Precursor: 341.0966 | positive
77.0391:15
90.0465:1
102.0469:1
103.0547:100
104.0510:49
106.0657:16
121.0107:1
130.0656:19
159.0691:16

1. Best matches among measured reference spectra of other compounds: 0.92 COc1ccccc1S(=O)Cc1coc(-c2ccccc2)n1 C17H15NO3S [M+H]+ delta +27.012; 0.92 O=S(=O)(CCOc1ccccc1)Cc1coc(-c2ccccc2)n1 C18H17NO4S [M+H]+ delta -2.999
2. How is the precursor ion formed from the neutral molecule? [M+H]+
3. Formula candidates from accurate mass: C13H19F3N2OS2 (+0.7 ppm), C7H19ClF2N6O3S (-0.8 ppm), C18H16N2O3S (+3.4 ppm); 97 CHNOPSFCl formulas within 10 ppm
4. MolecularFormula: C18H16N2O3S
5. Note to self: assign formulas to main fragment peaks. 159.0691 C10H9NO+; 130.0656 C9H8N+; 106.0657 C7H8N+; 104.0510 C7H6N+; 103.0547 C8H7+; 77.0391 C6H5+
6. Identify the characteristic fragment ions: 77.0391 = phenyl
7. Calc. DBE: 12
8. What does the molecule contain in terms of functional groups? amide; benzene ring
9. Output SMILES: NC(=O)c1ccc(CS(=O)Cc2coc(-c3ccccc3)n2)cc1
10. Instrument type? Bruker timsTOF Pro 2
11. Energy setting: 60 eV
